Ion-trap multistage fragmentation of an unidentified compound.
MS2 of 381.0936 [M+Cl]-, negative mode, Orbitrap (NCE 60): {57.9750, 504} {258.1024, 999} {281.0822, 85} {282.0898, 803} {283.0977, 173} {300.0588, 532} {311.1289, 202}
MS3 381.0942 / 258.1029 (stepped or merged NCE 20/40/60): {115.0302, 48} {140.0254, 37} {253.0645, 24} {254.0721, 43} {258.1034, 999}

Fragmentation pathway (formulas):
C20H18ClN4S-, minus C3H6ClNS gives C17H12N3-
Formula: C20H18N4S
Smiles: CCNC(=S)Nc1ccc(-c2nccc3c2[nH]c2ccccc23)cc1
Name: N-[4-(9H-beta-carbolin-1-yl)phenyl]-N'-ethylthiourea
